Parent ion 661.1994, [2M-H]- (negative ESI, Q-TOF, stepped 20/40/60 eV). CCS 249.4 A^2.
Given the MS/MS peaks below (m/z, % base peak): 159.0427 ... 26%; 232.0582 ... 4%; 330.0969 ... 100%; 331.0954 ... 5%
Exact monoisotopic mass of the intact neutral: 331.1031
Determine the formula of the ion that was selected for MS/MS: C30H31F6N2O8-
Q: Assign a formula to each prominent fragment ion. 232.0582 C13H8F2NO-, 159.0427 C8H6F3-
Note: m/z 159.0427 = C8H6F3-
Neutral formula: C15H16F3NO4
Unsaturation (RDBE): 7
Substructures: carboxylic acid; amide; benzene ring; trifluoromethyl
Deduced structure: O=C(O)CN(Cc1ccc(C(F)(F)F)cc1)C(=O)C1CCOC1
Assigned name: 2-[1-(oxolan-3-yl)-N-{[4-(trifluoromethyl)phenyl]methyl}formamido]acetic acid
